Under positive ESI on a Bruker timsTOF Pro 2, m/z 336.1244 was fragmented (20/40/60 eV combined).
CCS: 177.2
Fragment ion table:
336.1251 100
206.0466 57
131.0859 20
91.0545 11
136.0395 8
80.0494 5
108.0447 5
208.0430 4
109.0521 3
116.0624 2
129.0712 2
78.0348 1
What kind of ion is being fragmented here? [M+Na]+. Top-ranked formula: C15H23NO4S. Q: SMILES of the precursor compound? COCC(CS(=O)(=O)NC1CCCc2ccccc21)OC.
